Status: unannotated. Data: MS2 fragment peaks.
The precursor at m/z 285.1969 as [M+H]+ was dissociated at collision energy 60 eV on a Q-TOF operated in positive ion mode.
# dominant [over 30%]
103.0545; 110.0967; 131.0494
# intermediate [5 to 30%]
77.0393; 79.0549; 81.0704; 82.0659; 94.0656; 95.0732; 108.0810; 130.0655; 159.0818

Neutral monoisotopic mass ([M+H]+): 285.1969 - 1.0073 = 284.1896 Da
For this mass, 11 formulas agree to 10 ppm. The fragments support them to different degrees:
C15H25FN2O2 -1.3 ppm, 27%
C18H24N2O +2.7 ppm, 81%
C16H29O2P -3.1 ppm, 5%
C11H21FN8 +8.1 ppm, 44%
C15H28N2OS -9.2 ppm, 25%
Taking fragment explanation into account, C18H24N2O ranks highest (+2.7 ppm; RDBE 8).
Key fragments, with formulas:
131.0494 C9H7O+, loss of C9H18N2
110.0967 C7H12N+, loss of C11H13NO
103.0545 C8H7+, loss of C10H18N2O
79.0549 C6H7+, loss of C12H18N2O
77.0393 C6H5+, loss of C12H20N2O; phenyl
Pretty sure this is O=C(NC12CCCN(CC1)C2)c1ccc(C2CCC2)cc1 - formula checks out as C18H24N2O.
